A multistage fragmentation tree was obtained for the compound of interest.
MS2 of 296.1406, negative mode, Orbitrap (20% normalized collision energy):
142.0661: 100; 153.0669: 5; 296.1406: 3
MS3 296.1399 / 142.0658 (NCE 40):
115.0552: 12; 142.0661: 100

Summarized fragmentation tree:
C17H18N3O2-, minus C7H10N2O2 gives C10H8N-
1. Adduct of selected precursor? [M-H]-
2. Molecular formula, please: C17H19N3O2
3. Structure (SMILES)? O=C(NCC(=O)N1CCCC1)Nc1ccc2ccccc2c1
